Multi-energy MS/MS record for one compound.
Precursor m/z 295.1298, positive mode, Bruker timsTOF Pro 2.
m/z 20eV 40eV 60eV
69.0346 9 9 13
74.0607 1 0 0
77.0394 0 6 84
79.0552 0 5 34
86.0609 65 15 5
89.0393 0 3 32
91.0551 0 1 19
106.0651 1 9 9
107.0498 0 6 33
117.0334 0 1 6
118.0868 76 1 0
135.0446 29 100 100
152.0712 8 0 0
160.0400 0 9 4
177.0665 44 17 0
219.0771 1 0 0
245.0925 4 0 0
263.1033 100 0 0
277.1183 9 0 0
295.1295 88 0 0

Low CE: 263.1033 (C13H15N2O4+) most intense. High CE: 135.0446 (C8H7O2+) most intense.
Q: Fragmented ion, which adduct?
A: [M+H]+
Q: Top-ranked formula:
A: C14H18N2O5
Q: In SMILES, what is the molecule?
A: COC1COCC1NC(=O)NCc1cccc(C(=O)O)c1
